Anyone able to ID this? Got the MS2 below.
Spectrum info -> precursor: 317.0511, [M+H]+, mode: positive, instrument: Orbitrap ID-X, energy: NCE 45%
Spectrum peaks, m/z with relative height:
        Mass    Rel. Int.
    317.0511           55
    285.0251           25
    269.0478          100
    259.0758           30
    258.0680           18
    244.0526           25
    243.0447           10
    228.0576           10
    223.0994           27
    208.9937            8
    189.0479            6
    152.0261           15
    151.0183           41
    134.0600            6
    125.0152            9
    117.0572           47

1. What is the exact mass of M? 316.0437
2. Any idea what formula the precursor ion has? C16H14ClN2OS+
3. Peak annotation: 285.0251 C15H10ClN2S+; 208.9937 C9H6ClN2S+; 189.0479 C10H9N2S+; 125.0152 C7H6Cl+
4. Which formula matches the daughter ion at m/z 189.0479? C10H9N2S+
5. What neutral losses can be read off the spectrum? CH4O (methanol) to 285.0251
6. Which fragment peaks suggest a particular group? 125.0152 = chlorobenzyl
7. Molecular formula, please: C16H13ClN2OS
8. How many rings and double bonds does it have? 11
9. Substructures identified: methoxy, benzene ring, imidazole, aryl chloride
10. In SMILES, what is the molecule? COc1ccccc1-n1c(-c2ccc(Cl)cc2)c[nH]c1=S
